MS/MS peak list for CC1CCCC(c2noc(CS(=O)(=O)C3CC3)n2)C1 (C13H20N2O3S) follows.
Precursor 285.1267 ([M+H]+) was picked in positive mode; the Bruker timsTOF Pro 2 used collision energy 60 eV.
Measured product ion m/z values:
ABUNDANT [30-100%]: 95.061, 95.086, 109.076 | LESS ABUNDANT [5-30%]: 67.055, 69.071, 77.039, 78.034, 79.055, 80.050, 94.065, 96.069, 103.054, 105.070, 106.065, 107.073, 121.088, 122.096, 123.092, 137.108, 139.124
Ion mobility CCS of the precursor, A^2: 167.2
